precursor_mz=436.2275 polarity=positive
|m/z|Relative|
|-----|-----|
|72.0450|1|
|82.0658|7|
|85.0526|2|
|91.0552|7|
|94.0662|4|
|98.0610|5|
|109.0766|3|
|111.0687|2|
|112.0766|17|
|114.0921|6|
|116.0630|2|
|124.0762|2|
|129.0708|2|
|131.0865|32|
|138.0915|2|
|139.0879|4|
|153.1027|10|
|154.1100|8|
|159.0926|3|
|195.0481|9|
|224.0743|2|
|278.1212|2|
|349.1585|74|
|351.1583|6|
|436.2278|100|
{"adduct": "[M+H]+", "candidate_formulas": "C15H33N9O2S2 (+0.8 ppm), C22H33N3O4S (+2.4 ppm), C20H36ClFN3O2P (-3.6 ppm); 107 CHNOPSFCl formulas within 10 ppm", "formula": "C22H33N3O4S", "fragments": "349.1585 C18H25N2O3S+, 131.0865 C10H11+, 112.0766 C6H10NO+", "groups": "amide; tertiary amine; sulfonamide; benzene ring; piperidine; morpholine", "smiles": "N(CCN1CCOCC1)C(=O)C1CCN(S(=O)(=O)c2ccc3c(c2)CCCC3)CC1", "name": "N-[2-(morpholin-4-yl)ethyl]-1-(5,6,7,8-tetrahydronaphthalene-2-sulfonyl)piperidine-4-carboxamide", "instrument": "Bruker timsTOF Pro 2", "collision_energy": "stepped 20/40/60 eV", "ccs": "202.9"}
